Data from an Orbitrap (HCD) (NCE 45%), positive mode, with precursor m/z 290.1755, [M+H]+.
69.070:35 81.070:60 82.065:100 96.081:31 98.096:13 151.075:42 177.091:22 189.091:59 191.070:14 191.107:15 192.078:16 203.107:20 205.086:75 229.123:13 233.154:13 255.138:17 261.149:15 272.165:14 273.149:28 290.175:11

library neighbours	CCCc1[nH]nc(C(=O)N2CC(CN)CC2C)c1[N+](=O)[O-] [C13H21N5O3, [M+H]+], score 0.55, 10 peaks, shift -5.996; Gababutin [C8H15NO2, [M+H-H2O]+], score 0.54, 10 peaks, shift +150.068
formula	C17H23NO3
rdbe	7
class	Benzenoids > Indanes > Indanones
smiles	COc1cc2c(cc1OC)C(=O)C(CC1CCNCC1)C2
